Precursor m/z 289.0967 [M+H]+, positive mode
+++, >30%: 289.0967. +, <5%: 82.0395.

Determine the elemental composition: C10H16N4O4S. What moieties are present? carboxylic acid; sulfonamide; pyrrolidine. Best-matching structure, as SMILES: Cn1nncc1S(=O)(=O)N1CCC(C)(C)C1C(=O)O. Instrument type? Orbitrap ID-X. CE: NCE 20.
